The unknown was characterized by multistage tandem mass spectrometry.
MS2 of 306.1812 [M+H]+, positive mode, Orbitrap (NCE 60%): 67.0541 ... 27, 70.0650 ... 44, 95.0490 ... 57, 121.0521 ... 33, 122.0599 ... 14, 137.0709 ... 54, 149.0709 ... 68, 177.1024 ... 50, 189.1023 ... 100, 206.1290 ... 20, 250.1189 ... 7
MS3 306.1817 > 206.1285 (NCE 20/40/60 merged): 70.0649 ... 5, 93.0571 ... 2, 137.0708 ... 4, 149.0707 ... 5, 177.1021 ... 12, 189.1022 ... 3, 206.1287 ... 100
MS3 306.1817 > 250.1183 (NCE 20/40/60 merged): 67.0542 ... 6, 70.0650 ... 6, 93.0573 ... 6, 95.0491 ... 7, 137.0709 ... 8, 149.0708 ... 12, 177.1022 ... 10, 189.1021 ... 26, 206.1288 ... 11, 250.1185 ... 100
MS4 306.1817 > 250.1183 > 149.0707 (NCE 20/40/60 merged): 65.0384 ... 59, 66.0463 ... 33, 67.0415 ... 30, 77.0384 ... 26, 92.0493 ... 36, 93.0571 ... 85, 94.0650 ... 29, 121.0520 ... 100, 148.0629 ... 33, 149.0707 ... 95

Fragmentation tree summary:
C16H24N3O3+ -(C5H8O2)-> C11H16N3O+
C16H24N3O3+ -(C4H8)-> C12H16N3O3+ -(C4H7NO2)-> C8H9N2O+
Formula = C16H23N3O3
Smiles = CC(C)(C)OC(=O)N1CC(Cn2nc(C3CC3)ccc2=O)C1
